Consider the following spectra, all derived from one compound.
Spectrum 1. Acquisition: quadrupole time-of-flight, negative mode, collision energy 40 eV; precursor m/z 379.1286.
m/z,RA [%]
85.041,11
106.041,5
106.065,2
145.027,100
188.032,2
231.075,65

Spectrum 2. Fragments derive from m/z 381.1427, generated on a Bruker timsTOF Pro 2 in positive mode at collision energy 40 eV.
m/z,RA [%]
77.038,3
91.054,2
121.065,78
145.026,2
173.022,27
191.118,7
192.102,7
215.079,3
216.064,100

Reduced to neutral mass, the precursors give 380.1359 from 379.1286 as [M-H]-; 380.1354 from 381.1427 as [M+H]+.
FORMULA	C19H19F3N2O3
FRAGMENTS	from the [M+H]+ precursor, 216.064 C10H9F3NO+; 192.102 C11H14NO2+; 191.118 C11H15N2O+; 173.022 C8H4F3O+; 121.065 C8H9O+
SMILES	COc1ccc(CC(=O)NCCNC(=O)c2ccc(C(F)(F)F)cc2)cc1
